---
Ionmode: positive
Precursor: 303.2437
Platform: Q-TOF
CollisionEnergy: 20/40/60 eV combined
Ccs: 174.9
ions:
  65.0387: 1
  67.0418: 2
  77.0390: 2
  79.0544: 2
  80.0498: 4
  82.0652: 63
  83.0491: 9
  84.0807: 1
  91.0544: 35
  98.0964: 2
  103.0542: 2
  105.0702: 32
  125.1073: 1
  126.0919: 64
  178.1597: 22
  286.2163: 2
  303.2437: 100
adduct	[M+H]+
precursor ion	C19H31N2O+
diagnostic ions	91.0544 = benzyl/tropylium; 77.0390 = phenyl
formula	C19H30N2O
smiles	CC(C)(C)C(Cc1ccccc1)NC(=O)CC1CCNCC1
